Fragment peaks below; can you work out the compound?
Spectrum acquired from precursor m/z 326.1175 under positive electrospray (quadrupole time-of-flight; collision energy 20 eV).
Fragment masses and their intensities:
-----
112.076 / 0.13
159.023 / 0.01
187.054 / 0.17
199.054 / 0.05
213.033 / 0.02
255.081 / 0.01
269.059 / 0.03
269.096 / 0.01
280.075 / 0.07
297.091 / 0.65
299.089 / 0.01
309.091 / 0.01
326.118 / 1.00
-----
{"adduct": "[M+H]+", "precursor_ion": "C14H20N3O4S+", "formula": "C14H19N3O4S", "groups": "ester, amide, lactam, thiazole", "smiles": "CCOC(=O)c1sc(NC(=O)C2(C)CCC(=O)NC2)nc1C"}
